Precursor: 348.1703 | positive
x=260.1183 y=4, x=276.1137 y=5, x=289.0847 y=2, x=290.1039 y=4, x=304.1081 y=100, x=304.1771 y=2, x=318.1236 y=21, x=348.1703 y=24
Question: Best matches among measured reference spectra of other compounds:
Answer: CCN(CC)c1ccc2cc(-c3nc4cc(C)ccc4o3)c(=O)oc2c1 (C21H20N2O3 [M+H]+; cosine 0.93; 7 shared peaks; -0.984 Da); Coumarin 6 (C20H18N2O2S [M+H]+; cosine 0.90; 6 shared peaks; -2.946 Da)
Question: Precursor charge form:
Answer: [M+H]+
Question: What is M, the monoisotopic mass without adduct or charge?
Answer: 347.1634
Question: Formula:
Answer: C21H21N3O2
Question: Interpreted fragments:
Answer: 318.1236 C19H16N3O2+; 304.1081 C18H14N3O2+; 276.1137 C17H14N3O+
Question: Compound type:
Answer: Phenylpropanoids and polyketides > Coumarins and derivatives
Question: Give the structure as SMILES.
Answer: CCN(CC)c1ccc2cc(-c3nc4ccccc4n3C)c(=O)oc2c1
Question: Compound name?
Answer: Coumarin 30
Question: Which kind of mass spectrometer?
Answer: Orbitrap ID-X
Question: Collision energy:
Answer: 60% (normalized)
